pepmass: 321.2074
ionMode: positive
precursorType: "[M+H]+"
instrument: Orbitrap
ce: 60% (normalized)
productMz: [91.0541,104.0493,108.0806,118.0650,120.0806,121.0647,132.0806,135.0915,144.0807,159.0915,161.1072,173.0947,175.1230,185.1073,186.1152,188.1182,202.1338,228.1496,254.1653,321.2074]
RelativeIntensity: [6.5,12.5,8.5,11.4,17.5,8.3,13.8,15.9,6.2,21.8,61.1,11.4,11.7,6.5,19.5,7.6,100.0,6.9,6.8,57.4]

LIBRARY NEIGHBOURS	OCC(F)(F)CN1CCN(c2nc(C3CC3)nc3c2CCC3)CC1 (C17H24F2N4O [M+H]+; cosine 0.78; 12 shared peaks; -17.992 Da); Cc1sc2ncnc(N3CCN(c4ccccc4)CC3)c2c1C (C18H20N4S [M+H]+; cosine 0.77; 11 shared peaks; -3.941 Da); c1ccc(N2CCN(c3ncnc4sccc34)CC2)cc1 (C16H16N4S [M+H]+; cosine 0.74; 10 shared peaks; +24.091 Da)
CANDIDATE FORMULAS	C20H24N4 (+0.1 ppm), C12H25F5N4 (+0.6 ppm), C10H22F2N10 (+1.3 ppm); 9 CHNOPSFCl formulas within 5 ppm
FORMULA	C20H24N4
FRAGMENTS	202.1338 C12H16N3+; 161.1072 C10H13N2+; 159.0915 C10H11N2+
SMILES	c1ccc(N2CCN(c3nc(C4CC4)nc4c3CCC4)CC2)cc1
NAME	1-{2-cyclopropyl-5H,6H,7H-cyclopenta[d]pyrimidin-4-yl}-4-phenylpiperazine
